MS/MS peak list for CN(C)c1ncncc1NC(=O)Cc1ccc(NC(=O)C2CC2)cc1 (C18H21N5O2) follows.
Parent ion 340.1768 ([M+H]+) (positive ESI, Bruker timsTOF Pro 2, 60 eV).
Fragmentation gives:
```
mz: 77.040, int: 4 = C6H5+
mz: 79.055, int: 3 = C6H7+
mz: 83.061, int: 3
mz: 94.040, int: 2 = C4H4N3+
mz: 95.048, int: 5
mz: 96.056, int: 12 = C4H6N3+
mz: 106.066, int: 100 = C7H8N+
mz: 109.064, int: 6
mz: 123.067, int: 8 = C5H7N4+
mz: 124.075, int: 13
mz: 139.098, int: 36 = C6H11N4+
mz: 165.078, int: 9 = C7H9N4O+
```
CCS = 178.0
